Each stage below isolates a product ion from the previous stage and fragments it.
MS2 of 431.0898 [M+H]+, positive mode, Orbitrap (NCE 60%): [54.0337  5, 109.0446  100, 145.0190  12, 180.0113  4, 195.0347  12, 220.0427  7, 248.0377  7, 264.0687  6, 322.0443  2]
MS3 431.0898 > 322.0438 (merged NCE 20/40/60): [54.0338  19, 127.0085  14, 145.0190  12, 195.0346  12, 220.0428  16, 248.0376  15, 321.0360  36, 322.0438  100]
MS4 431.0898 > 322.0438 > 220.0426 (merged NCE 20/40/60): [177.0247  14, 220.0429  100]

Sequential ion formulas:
C21H20FN2O3S2+ -(C7H6F)-> C14H14N2O3S2+
Q: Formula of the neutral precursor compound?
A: C21H19FN2O3S2
Q: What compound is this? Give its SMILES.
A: COc1ccc(-n2c(SCc3ccccc3F)nc3c(c2=O)SCC3)cc1OC
